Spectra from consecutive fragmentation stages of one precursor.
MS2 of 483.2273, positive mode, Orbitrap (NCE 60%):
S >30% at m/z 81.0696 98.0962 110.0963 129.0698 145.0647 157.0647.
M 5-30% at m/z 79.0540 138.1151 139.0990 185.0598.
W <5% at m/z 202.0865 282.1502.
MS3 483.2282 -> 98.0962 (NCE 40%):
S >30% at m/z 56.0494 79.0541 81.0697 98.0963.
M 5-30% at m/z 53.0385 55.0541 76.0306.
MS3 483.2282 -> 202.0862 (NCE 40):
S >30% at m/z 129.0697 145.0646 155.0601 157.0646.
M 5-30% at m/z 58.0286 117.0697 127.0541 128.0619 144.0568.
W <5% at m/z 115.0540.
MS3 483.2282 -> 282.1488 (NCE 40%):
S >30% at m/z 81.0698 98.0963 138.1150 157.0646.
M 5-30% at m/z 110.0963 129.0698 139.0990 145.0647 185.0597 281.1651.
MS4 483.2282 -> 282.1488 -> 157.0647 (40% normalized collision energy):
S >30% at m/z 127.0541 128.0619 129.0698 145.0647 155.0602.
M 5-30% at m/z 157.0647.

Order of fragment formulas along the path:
C30H31N2O4+ -(C24H19NO4)-> C6H12N+
C30H31N2O4+ -(C18H19NO2)-> C12H12NO2+
C30H31N2O4+ -(C12H11NO2)-> C18H20NO2+ -(C7H11NO)-> C11H9O+
How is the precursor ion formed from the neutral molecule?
[M+H]+
From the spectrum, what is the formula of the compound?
C30H30N2O4
Molecular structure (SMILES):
C1CCC(NC(=O)COc2ccc3ccccc3c2)C(NC(=O)COc2ccc3ccccc3c2)C1
